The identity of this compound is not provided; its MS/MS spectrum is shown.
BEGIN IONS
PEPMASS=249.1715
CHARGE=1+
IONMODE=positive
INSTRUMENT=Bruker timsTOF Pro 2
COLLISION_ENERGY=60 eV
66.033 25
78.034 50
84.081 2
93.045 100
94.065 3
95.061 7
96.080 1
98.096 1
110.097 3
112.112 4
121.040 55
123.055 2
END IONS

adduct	[M+H]+
formula	C13H20N4O
smiles	CN1CCCC(CNC(=O)c2cnccc2N)C1
